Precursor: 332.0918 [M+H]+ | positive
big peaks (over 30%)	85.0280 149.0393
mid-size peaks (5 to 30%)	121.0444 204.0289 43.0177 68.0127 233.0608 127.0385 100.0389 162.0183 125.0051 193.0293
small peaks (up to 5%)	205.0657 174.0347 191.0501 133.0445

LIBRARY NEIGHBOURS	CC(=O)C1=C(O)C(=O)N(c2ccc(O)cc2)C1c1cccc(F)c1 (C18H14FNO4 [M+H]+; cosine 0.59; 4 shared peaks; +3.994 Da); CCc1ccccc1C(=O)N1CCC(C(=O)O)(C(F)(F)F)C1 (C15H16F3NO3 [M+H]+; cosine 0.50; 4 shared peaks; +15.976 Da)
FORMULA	C17H14FNO5
RDBE	11
SMILES	COC(=O)C1=C(N)Oc2cc(C)oc(=O)c2C1c1ccccc1F
INSTRUMENT	Orbitrap ID-X
COLLISION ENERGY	NCE 60%
